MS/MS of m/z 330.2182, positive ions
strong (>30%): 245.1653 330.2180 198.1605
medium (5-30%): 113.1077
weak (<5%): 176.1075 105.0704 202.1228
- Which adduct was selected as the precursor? [M+H]+
- Neutral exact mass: 329.2103
- Possible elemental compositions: C19H27N3O2 (+1.8 ppm), C12H24FN9O (+6.5 ppm), C14H25F2N7 (-9.2 ppm), C16H28F5N (-9.9 ppm); 20 CHNOPSFCl formulas within 10 ppm
- Neutral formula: C19H27N3O2
- Which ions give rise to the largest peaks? 245.1653 C15H21N2O+; 198.1605 C10H20N3O+; 113.1077 C6H13N2+
- Structure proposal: Cc1ccccc1CC(=O)N1CCN(C(C)C(=O)NCC=C)CC1
- What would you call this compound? 2-{4-[2-(2-methylphenyl)acetyl]piperazin-1-yl}-N-(prop-2-en-1-yl)propanamide
- Instrument: Bruker timsTOF Pro 2
- Which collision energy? 20 eV
- Collision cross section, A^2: 180.5
